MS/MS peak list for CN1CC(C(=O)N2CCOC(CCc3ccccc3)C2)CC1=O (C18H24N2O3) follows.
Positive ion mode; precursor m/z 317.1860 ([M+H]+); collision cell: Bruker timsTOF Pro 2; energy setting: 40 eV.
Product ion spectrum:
131.086 999
192.139 580
98.060 501
91.054 334
274.145 291
246.149 240
99.044 238
126.055 199
129.070 130
105.069 74
74.061 56
70.065 55
116.062 55
100.076 47
72.045 37
82.065 34
